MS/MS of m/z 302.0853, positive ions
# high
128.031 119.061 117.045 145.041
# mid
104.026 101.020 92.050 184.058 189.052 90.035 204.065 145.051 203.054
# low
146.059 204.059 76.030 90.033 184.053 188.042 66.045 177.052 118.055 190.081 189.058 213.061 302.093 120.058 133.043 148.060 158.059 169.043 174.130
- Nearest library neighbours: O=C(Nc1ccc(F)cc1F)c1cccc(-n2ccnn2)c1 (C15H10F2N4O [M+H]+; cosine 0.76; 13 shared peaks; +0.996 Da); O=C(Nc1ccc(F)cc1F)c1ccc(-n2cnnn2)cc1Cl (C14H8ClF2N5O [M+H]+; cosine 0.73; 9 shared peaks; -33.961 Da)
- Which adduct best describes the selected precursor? [M+H]+
- Which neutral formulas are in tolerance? C14H9F2N5O (+1.7 ppm), C8H11F4N5O3 (-5.9 ppm), C9H16FNO9 (-9.6 ppm); 45 CHNOPSFCl formulas within 10 ppm
- Formula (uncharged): C14H9F2N5O
- Any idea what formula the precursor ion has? C14H10F2N5O+
- Which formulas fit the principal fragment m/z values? 145.051 C7H5N4+, 128.031 C6H4F2N+, 92.050 C6H6N+
- What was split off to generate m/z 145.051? C7H5F2NO
- Inferred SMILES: O=C(Nc1ccc(F)cc1F)c1ccc(-n2cnnn2)cc1
- Instrument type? Bruker timsTOF Pro 2
- Collision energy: 40 eV
- Collision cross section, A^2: 179.6
